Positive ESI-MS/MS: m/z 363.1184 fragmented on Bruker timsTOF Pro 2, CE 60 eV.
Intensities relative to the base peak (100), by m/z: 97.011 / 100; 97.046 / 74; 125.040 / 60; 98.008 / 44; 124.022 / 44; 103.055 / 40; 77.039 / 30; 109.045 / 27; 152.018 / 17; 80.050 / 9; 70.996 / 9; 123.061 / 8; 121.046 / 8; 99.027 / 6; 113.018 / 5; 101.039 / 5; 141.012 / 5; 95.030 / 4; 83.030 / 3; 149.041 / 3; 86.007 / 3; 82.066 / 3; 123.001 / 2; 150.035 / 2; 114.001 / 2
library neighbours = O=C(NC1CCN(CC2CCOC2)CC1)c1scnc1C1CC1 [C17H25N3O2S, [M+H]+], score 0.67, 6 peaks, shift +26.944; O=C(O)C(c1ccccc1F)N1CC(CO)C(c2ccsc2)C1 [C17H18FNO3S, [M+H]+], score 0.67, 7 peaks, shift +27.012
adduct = [M+H]+
candidate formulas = C13H22F4N2OS2 (+0.4 ppm), C11H25ClFN4O2PS (+0.8 ppm), C8H15ClF4N10 (+1.5 ppm), C18H19FN2O3S (+3.0 ppm), C17H27ClO2S2 (-8.2 ppm); 115 CHNOPSFCl formulas within 10 ppm
formula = C18H19FN2O3S
fragments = 124.022 C6H6NS+, 123.061 C8H8F+, 121.046 C8H6F+, 109.045 C7H6F+, 97.046 C6H6F+
smiles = CCOC(=O)CC(NC(=O)c1scnc1C1CC1)c1ccc(F)cc1
